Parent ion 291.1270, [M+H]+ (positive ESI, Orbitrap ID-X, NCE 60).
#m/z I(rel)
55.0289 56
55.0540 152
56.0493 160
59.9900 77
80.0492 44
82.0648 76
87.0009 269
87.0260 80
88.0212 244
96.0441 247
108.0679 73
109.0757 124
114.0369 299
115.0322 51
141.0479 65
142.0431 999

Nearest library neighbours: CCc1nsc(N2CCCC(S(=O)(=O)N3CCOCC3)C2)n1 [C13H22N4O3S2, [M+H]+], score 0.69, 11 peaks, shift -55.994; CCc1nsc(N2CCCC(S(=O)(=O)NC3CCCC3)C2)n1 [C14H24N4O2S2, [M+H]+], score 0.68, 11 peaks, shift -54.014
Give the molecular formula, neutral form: C14H18N4OS
Interpreted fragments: 142.0431 C5H8N3S+; 96.0441 C5H6NO+; 87.0009 C2H3N2S+; 56.0493 C3H6N+; 55.0540 C4H7+
Number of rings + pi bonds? 8
Functional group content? pyridine; piperidine
Proposed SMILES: CCc1nsc(N2CCC(Oc3ccccn3)CC2)n1
